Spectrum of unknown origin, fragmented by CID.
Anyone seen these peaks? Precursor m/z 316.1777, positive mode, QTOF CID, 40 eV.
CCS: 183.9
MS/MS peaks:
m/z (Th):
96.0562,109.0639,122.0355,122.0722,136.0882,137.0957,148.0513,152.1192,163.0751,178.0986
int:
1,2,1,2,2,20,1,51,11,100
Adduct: [M+H]+
Fragments: 178.0986 C9H12N3O+; 152.1192 C8H14N3+
Formula: C16H21N5O2
Rdbe: 9
Name: 1-(6-tert-butylpyridazin-3-yl)-3-(5-cyclopropyl-3-methyl-1,2-oxazol-4-yl)urea
Smiles: Cc1noc(C2CC2)c1NC(=O)Nc1ccc(C(C)(C)C)nn1
